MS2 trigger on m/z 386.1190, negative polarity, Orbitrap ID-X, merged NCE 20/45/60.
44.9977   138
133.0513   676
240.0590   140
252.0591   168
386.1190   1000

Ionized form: [M-H]-. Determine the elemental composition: C19H19ClFN5O. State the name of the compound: N-[(3-CHLORO-4-FLUOROPHENYL)METHYL]-1-{[1,2,4]TRIAZOLO[4,3-A]PYRIDIN-3-YL}PIPERIDINE-4-CARBOXAMIDE. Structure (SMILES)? O=C(NCc1ccc(F)c(Cl)c1)C1CCN(c2nnc3ccccn23)CC1.
